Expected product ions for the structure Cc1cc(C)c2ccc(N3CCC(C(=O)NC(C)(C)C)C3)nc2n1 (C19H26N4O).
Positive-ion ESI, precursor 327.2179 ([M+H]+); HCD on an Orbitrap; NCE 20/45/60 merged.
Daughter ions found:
| mz | abundance | Annotation |
| :--- | :--- | :--- |
| 57.0698 | 0.024 | C4H9+ |
| 174.1028 | 0.031 | C10H12N3+ |
| 175.0868 | 0.066 |  |
| 186.1028 | 0.074 | C11H12N3+ |
| 209.1077 | 0.063 | C14H13N2+ |
| 211.1107 | 0.026 |  |
| 226.1341 | 0.129 | C14H16N3+ |
| 236.1185 | 0.096 | C15H14N3+ |
| 253.1448 | 0.055 | C15H17N4+ |
| 254.1288 | 0.617 | C15H16N3O+ |
| 271.1553 | 0.113 | C15H19N4O+ |
| 327.2179 | 1.000 | C19H27N4O+ |
